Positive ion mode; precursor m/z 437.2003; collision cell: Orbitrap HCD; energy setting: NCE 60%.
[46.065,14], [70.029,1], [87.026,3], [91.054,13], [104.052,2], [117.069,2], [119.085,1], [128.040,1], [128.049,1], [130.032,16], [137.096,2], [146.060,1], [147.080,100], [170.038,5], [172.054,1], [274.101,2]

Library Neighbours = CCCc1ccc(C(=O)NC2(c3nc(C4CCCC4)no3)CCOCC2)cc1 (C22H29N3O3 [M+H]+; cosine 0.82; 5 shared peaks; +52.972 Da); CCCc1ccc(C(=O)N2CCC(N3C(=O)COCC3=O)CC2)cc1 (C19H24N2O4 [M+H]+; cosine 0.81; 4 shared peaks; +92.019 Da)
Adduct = [M+H]+
Formula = C24H28N4O2S
Fragments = 170.038 C6H8N3OS+, 147.080 C10H11O+, 91.054 C7H7+, 87.026 C4H7S+
Diagnostic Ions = 91.054 = benzyl/tropylium
Groups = amide; thioether; benzene ring
Smiles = CC(C)c1ccc(C(=O)NC(Cc2ccccc2)c2nnc(N3CCSCC3)o2)cc1
